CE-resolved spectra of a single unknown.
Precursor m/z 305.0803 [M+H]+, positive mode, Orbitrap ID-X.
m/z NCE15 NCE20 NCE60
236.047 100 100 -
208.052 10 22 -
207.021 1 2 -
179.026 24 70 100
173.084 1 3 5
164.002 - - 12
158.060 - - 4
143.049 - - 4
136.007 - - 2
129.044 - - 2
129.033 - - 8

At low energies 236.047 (C12H11ClNO2+) dominates the spectrum; 179.026 (C10H8ClO+) does so at high energies.
1. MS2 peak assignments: 236.047 C12H11ClNO2+, 208.052 C11H11ClNO+, 179.026 C10H8ClO+, 164.002 C9H5ClO+
2. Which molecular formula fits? C14H13ClN4O2
3. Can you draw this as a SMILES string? COc1ccc(-c2ccc(CNn3cnnc3)o2)cc1Cl
